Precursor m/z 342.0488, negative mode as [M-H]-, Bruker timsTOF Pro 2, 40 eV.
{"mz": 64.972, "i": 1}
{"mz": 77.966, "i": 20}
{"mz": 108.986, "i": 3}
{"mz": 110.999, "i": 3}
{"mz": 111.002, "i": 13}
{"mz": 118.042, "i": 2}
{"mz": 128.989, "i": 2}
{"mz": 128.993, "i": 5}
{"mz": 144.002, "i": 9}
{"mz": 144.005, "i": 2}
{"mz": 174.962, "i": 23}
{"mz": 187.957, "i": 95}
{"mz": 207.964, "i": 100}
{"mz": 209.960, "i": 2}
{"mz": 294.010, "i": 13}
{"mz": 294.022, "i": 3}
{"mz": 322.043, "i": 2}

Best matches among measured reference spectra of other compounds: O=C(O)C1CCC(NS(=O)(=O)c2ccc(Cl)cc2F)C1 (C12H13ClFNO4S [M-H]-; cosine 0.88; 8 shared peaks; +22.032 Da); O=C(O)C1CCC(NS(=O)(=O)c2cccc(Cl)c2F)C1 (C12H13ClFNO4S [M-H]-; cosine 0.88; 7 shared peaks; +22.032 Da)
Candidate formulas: C14H15ClFN3O2S (+0.9 ppm), C9H18ClF4N3S2 (-1.8 ppm), C12H6FN9O3 (-4.9 ppm), C11H16Cl2F5NO (+9.2 ppm); 102 CHNOPSFCl formulas within 10 ppm
Give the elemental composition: C14H15ClFN3O2S
Deduced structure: O=S(=O)(NCc1cnn2c1CCCC2)c1ccc(Cl)cc1F
